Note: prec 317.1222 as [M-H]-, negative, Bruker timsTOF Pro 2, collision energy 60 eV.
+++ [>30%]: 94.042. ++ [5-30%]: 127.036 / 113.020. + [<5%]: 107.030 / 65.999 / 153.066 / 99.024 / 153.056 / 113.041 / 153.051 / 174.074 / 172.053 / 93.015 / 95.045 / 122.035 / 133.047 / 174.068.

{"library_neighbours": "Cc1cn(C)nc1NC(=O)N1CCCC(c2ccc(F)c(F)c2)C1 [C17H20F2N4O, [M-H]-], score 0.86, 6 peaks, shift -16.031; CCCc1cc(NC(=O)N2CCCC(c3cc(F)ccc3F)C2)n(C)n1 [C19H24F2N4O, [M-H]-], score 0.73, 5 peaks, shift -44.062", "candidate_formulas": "C16H16F2N4O (+0.8 ppm), C12H24F2O5S (-5.6 ppm), C11H25ClFN2O3P (+6.1 ppm), C11H23FO9 (-9.9 ppm); 49 CHNOPSFCl formulas within 10 ppm", "formula": "C16H16F2N4O", "fragments": "127.036 C7H5F2-, 113.020 C6H3F2-, 94.042 C4H4N3-", "name": "3-(3,4-difluorophenyl)-N-(pyridazin-4-yl)piperidine-1-carboxamide", "smiles": "O=C(Nc1ccnnc1)N1CCCC(c2ccc(F)c(F)c2)C1"}
